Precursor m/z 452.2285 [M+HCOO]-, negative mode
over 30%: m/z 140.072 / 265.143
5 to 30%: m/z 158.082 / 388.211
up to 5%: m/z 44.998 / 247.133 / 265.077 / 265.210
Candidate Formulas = C22H33NO6 (-1.2 ppm), C21H28F3N5 (+1.5 ppm), C20H33ClF3N3 (-3.0 ppm); 23 CHNOPSFCl formulas within 5 ppm
Formula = C22H33NO6
Precursor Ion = C23H34NO8-
Fragments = 265.143 C15H21O4-, 158.082 C7H12NO3-, 140.072 C7H10NO2-
Class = Naphthofurans
Smiles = CC(=O)NC(C(=O)OC1CCC(C)(C)C2CC=C3C(=O)OCC3(O)C12C)C(C)C
Name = Berkedrimane B
Reported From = Penicillium solitum
Instrument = Orbitrap ID-X
Collision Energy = NCE 15
